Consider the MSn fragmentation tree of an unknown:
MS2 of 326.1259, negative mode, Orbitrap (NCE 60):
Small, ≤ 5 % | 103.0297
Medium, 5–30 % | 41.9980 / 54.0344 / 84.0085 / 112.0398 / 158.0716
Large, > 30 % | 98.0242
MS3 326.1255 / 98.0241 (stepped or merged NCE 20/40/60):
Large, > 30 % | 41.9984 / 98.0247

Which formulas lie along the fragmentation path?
C16H16N5O3-, minus C12H12N4O gives C4H4NO2-
{"adduct": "[M-H]-", "formula": "C16H17N5O3", "smiles": "Cn1nc(-c2cccnc2)cc1CNC(=O)CN1C(=O)CCC1=O"}
